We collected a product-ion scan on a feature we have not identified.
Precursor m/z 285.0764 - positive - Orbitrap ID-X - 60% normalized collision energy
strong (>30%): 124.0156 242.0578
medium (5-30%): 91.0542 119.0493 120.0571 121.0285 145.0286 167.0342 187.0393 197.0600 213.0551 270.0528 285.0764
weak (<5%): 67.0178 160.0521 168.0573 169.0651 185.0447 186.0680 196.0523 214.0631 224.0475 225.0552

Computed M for [M+H]+: 285.0764 - 1.0073 = 284.0691
5 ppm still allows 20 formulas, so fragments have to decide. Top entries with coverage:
C7H14FN4O5P +1.9 ppm, 97%
C16H12O5 +2.3 ppm, 100%
C14H14F2O2S +3.1 ppm, 93%
Formula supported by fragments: C16H12O5, +2.3 ppm, RDBE 11.
Fragments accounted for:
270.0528 C15H10O5+, loss of a methyl radical (CH3)
242.0578 C14H10O4+, loss of C2H3O
145.0286 C9H5O2+, loss of C7H8O3
119.0493 C8H7O+, loss of C8H6O4
Give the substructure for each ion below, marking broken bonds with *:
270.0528 *Oc1cc(O)c2c(=O)cc(-c3ccc(O)cc3)oc2c1
Conclusion: Genkwanin, C16H12O5, Oc1cc(OC)cc2oc(-c3ccc(O)cc3)cc(=O)c12.
Which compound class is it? Flavonoids / O-methylated flavonoids
